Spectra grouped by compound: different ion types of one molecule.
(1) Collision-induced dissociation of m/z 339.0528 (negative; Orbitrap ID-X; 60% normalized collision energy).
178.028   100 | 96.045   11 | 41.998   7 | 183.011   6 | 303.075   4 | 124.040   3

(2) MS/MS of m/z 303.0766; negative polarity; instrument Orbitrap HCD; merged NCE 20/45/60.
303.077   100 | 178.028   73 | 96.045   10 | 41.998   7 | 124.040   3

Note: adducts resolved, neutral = 304.0834 from 339.0528 as [M+Cl]-; 304.0839 from 303.0766 as [M-H]-.
FORMULA: C13H12F4N2O2
FRAGMENTS: from the [M+Cl]- precursor, 303.075 C13H11F4N2O2-; 178.028 C7H4F4N-; 96.045 C5H6NO-; 41.998 CNO-
SMILES: O=C1CCCC(C(=O)Nc2ccc(F)c(C(F)(F)F)c2)N1
